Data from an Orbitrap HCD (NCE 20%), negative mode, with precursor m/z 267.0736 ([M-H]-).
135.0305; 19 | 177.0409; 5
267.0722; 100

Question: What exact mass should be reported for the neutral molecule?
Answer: 268.0808
Question: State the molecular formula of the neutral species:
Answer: C10H12N4O5
Question: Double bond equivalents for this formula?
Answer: 7
Question: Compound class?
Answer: Nucleosides, nucleotides, and analogues > Pyrazolo3,4-dpyrimidine glycosides
Question: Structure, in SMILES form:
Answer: OCC1OC(n2ncc3c(O)ncnc32)C(O)C1O
